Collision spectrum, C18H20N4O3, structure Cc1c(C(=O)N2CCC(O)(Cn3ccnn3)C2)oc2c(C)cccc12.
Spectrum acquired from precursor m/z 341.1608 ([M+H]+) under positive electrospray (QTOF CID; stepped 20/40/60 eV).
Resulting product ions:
82.0657   2 = C5H8N+; 91.0547   8; 115.0549   17 = C9H7+; 117.0706   14 = C9H9+; 145.0656   2 = C10H9O+
173.0610   100 = C11H9O2+; 195.0886   14 = C8H11N4O2+; 341.1614   16 = C18H21N4O3+
